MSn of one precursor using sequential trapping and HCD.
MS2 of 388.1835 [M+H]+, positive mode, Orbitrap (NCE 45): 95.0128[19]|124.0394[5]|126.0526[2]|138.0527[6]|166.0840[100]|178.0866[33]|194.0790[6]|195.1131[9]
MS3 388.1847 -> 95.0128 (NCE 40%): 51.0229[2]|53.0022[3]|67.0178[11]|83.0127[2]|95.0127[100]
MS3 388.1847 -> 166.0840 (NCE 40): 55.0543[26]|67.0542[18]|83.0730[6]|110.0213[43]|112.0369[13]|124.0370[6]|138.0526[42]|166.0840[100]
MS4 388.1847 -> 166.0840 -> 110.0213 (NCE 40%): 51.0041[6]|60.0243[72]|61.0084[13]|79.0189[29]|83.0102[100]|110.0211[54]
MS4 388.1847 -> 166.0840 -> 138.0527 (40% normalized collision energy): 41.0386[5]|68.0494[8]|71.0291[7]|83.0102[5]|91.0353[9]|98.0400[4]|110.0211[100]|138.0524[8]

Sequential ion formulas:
C18H25F3N3O3+ -(C13H22F3N3O)-> C5H3O2+
C18H25F3N3O3+ -(C11H14N2O3)-> C7H11F3N+ -(C4H8)-> C3H3F3N+
C18H25F3N3O3+ -(C11H14N2O3)-> C7H11F3N+ -(C2H4)-> C5H7F3N+
{"formula": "C18H24F3N3O3", "name": "N-[1-(furan-2-carbonyl)piperidin-4-yl]-1-(2,2,2-trifluoroethyl)piperidine-3-carboxamide", "smiles": "O=C(NC1CCN(C(=O)c2ccco2)CC1)C1CCCN(CC(F)(F)F)C1"}
